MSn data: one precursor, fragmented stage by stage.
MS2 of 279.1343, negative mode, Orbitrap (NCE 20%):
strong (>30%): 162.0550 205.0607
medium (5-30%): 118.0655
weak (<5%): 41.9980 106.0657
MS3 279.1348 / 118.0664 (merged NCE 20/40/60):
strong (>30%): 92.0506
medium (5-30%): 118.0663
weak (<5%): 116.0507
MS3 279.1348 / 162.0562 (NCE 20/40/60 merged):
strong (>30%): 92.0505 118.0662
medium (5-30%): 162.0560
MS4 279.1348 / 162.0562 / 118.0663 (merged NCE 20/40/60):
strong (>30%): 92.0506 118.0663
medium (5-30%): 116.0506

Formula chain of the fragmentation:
C14H19N2O4-, minus C6H11NO4 gives C8H8N-
C14H19N2O4-, minus C5H11NO2 gives C9H8NO2-, minus CO2 gives C8H8N-
ADDUCT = [M-H]-
FORMULA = C14H20N2O4
SMILES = Cc1cc(CC(NC(=O)OC(C)(C)C)C(=O)O)ccn1
